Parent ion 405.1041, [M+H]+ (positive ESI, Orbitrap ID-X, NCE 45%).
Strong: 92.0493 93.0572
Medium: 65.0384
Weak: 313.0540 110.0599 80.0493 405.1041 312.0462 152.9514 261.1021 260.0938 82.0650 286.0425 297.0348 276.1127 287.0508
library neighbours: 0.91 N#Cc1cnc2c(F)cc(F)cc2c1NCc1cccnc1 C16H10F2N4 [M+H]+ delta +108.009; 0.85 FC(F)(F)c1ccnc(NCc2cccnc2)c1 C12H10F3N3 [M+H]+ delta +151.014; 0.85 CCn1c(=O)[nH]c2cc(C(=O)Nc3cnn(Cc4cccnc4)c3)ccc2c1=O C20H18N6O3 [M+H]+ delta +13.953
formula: C21H14ClFN6
fragments: 312.0462 C15H8ClFN5+; 92.0493 C6H6N+; 80.0493 C5H6N+
name: Tpl2 Kinase Inhibitor
smiles: N#Cc1cnc2cnc(NCc3cccnc3)cc2c1Nc1ccc(F)c(Cl)c1
